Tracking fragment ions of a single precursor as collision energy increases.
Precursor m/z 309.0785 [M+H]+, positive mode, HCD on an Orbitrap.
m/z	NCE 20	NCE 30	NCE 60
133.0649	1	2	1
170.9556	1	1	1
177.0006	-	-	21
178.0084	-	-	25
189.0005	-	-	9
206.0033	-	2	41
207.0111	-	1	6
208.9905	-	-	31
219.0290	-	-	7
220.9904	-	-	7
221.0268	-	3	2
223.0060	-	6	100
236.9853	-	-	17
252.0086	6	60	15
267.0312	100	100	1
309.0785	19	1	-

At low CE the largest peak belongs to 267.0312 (C12H11O5S+); by high CE, 223.0060 (C10H7O4S+) is largest.
fragments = 267.0312 C12H11O5S+; 252.0086 C11H8O5S+; 223.0060 C10H7O4S+; 206.0033 C10H6O3S+; 178.0084 C9H6O2S+; 177.0006 C9H5O2S+
formula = C15H16O5S
smiles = COc1ccc2cc(C(=O)OC(C)C)sc(=O)c2c1OC
